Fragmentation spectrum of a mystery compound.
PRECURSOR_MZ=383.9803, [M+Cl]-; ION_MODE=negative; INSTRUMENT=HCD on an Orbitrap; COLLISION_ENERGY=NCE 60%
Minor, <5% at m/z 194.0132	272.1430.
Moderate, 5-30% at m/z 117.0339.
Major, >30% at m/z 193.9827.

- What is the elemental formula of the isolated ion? C15H12Cl2N3OS2-
- Which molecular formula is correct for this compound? C15H12ClN3OS2
- Rings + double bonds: 11
- Does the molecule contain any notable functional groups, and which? amide, thioether, benzene ring, pyridine, thiazole, aryl chloride
- Give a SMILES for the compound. c1(NC(C)=O)nc(CSc2ccnc3cc(Cl)ccc23)cs1
- What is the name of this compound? N-(4-{[(7-chloroquinolin-4-yl)sulfanyl]methyl}-1,3-thiazol-2-yl)acetamide
